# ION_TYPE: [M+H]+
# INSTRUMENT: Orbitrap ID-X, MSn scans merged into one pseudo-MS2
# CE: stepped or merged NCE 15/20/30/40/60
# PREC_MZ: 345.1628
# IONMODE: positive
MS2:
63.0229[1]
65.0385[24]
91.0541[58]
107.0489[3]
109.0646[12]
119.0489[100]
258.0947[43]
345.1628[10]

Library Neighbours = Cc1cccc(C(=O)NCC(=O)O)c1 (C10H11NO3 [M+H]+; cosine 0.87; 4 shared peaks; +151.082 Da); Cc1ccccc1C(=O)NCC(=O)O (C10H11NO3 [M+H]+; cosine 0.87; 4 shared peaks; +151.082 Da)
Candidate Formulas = C17H26FO4P (+0.7 ppm), C19H24N2O2S (-0.9 ppm), C14H27F2O5P (-2.6 ppm), C13H27Cl2FN4O (+2.7 ppm); 30 CHNOPSFCl formulas within 5 ppm
Formula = C19H24N2O2S
Neutral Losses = C4H9NO (morpholine) to 258.0947
Smiles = Cc1ccccc1C(=O)NC(C)C(c1cccs1)N1CCOCC1
